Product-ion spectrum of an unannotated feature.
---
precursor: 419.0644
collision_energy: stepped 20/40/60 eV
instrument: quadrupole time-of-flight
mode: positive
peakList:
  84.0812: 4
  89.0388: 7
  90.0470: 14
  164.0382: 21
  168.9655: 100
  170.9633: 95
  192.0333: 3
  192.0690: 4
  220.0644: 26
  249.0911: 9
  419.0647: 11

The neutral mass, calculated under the [M+H]+ assumption, is 419.0644 - 1.0073 = 418.0571 Da.
Allowing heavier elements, C16H23BrN2O4S fits at +2.2 ppm (RDBE 6).
Sub-formulas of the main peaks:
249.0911 C9H17N2O4S+, loss of C7H7Br
220.0644 C8H14NO4S+, loss of C8H10BrN
192.0690 C7H14NO3S+, loss of C9H10BrNO
192.0333 C6H10NO4S+, loss of C10H14BrN
168.9655 C7H6Br+, loss of C9H18N2O4S
164.0382 C5H10NO3S+, loss of C11H14BrNO
90.0470 C7H6+, loss of C9H18BrN2O4S
89.0388 C7H5+, loss of C9H19BrN2O4S
84.0812 C5H10N+, loss of C11H14BrNO4S; tetrahydropyridinium (piperidine type)
Confirmed: CCOC(=O)C1CCCN(S(=O)(=O)N(C)Cc2ccccc2Br)C1 (C16H23BrN2O4S).
Similar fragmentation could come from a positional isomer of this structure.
